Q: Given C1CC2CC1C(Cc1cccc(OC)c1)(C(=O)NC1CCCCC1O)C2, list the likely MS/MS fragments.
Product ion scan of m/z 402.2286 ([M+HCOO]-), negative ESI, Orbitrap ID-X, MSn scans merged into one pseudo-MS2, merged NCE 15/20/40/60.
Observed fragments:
high | 44.998
mid | 354.207; 356.223 [C22H30NO3-]
low | 41.998 [CNO-]; 258.150 [C16H20NO2-]; 290.027; 334.017; 402.229
